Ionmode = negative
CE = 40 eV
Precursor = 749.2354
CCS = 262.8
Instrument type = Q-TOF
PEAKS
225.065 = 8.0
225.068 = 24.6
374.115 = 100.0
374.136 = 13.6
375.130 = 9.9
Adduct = [2M-H]-
Formula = C21H17N3O4
Precursor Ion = C42H33N6O8-
Rdbe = 15
Smiles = O=C(Nc1cccc2cnccc12)C1CC(=O)N(c2ccc3c(c2)OCO3)C1
